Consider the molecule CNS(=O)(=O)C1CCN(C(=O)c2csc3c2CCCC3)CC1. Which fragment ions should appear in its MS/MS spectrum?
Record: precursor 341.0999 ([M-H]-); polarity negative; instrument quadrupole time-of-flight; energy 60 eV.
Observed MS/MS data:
63.963,60 <O2S->
64.971,46 <HO2S->
93.997,100 <CH4NO2S->
137.042,4 <C8H9S->
